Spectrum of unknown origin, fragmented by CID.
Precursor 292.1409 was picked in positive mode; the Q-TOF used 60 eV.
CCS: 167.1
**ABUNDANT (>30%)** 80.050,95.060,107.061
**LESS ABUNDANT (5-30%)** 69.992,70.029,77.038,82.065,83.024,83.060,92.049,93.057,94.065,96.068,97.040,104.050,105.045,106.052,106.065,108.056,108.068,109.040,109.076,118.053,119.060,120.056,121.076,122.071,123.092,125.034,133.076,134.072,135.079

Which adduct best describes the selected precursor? [M+H]+. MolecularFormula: C13H17N5O3. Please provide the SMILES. Cc1cc(NC(=O)NC2CCOC2c2cnn(C)c2)no1. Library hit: 3-(5-methyl-1,2-oxazol-3-yl)-1-[(2R,3S)-2-(1-methyl-1H-pyrazol-4-yl)oxolan-3-yl]urea.
